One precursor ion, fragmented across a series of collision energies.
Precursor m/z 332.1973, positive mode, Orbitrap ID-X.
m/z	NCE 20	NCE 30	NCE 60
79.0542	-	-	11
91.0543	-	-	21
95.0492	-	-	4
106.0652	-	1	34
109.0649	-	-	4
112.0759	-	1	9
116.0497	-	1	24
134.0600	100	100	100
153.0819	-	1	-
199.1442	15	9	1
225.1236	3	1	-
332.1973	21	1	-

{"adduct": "[M+H]+", "fragments": "199.1442 C10H19N2O2+; 134.0600 C8H8NO+; 116.0497 C8H6N+; 106.0652 C7H8N+; 91.0543 C7H7+; 79.0542 C6H7+", "formula": "C18H25N3O3", "smiles": "CNc1ccccc1C(=O)N1CCC(C(=O)N2CCOCC2)CC1"}
